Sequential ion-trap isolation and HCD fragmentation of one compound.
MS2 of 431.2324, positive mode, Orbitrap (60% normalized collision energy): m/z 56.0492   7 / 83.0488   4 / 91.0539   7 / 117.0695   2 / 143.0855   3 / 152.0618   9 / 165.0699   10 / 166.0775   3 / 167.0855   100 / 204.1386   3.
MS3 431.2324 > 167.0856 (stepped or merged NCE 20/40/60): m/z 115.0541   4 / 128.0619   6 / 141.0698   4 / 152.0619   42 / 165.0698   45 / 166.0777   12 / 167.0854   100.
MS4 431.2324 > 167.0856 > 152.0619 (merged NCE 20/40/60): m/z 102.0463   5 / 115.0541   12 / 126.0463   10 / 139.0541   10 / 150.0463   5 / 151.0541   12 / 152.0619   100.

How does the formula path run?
C27H31N2O3+ -(C14H20N2O3)-> C13H11+ -(CH3)-> C12H8+
What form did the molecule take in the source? [M+H]+. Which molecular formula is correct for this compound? C27H30N2O3. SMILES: O=C(NCC(O)(c1ccccc1)C1CCOCC1)NC(c1ccccc1)c1ccccc1.
